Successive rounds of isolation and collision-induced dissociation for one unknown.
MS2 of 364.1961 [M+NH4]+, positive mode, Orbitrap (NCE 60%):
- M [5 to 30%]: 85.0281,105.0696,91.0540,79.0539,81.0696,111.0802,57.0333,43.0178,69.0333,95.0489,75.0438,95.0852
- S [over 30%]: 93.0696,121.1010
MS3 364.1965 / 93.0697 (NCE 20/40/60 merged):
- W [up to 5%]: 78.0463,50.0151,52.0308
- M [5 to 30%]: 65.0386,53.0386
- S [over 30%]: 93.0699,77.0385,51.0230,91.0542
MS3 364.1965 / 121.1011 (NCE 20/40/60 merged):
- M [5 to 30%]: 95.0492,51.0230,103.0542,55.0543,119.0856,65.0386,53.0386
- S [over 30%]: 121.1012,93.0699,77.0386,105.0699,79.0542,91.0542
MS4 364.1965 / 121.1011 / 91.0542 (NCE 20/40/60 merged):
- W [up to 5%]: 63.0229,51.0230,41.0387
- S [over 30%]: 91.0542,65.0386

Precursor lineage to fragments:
C16H30NO8+, minus C9H21NO8 gives C7H9+
C16H30NO8+, minus C7H17NO8 gives C9H13+, minus C2H6 gives C7H7+
FORMULA: C16H26O8
CLASS: Prenol lipids / Terpene glycosides
SMILES: C(C=C(C)C(=O)OC1OC(CO)C(O)C(O)C1O)CC(C)=CCO
NAME: [(2S,3R,4S,5S,6R)-3,4,5-trihydroxy-6-(hydroxymethyl)oxan-2-yl] (2E,6E)-8-hydroxy-2,6-dimethylocta-2,6-dienoate
REPORTED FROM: Radermachera sinica, Penstemon virens
